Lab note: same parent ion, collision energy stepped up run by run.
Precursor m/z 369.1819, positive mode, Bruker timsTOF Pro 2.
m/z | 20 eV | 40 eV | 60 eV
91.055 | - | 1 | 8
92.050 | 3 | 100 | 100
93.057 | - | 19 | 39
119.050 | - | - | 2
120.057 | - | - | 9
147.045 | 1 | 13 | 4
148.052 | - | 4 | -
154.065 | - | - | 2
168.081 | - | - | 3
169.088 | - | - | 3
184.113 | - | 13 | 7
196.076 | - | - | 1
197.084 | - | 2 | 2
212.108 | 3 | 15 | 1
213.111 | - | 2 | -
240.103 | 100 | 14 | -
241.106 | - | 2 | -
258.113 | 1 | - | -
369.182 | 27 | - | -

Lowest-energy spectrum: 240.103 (C15H14NO2+) on top. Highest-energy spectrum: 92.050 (C6H6N+) on top.
1. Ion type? [M+H]+
2. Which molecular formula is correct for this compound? C21H24N2O4
3. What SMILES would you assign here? Cc1cc(C(=O)N2CCCC(C(=O)O)C2)cc(C)c1OCc1cccnc1
4. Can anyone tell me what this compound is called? 1-{3,5-dimethyl-4-[(pyridin-3-yl)methoxy]benzoyl}piperidine-3-carboxylic acid
